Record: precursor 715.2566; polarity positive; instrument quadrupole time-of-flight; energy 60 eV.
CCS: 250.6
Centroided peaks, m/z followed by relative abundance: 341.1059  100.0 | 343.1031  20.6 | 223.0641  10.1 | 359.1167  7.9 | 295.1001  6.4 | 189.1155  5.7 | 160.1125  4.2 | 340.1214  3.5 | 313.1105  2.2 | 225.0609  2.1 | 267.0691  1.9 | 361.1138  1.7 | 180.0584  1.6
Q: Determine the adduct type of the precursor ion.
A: [2M+H]+
Q: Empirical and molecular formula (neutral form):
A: C19H20ClN3O2
Q: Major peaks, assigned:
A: 341.1059 C19H18ClN2O2+, 295.1001 C18H16ClN2+, 223.0641 C11H12ClN2O+
Q: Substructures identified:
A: amide; lactam; aniline nitrogen; benzene ring; aryl chloride
Q: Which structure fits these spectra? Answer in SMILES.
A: c1c(NC2CCCN(c3ccccc3C)C2=O)ccc(Cl)c1C(N)=O
Q: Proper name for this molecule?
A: 2-chloro-5-{[1-(2-methylphenyl)-2-oxopiperidin-3-yl]amino}benzamide
